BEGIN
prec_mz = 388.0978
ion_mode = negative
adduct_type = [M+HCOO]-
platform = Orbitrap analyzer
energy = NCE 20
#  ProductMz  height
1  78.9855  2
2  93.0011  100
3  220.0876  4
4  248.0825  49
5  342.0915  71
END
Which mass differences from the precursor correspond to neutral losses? CH2O2 (formic acid from the adduct) to 342.0915. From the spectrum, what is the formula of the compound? C17H17N3O3S. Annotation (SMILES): CS(=O)(=O)CC(=O)NCc1ccc(-n2cnc3ccccc32)cc1.
